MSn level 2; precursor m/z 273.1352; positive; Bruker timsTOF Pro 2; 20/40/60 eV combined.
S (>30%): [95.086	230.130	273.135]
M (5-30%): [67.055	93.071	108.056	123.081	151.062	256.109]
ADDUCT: [M+H]+
FORMULA: C14H16N4O2
SMILES: NC(=O)c1c[nH]c(-c2noc(C3CC4CCC3C4)n2)c1
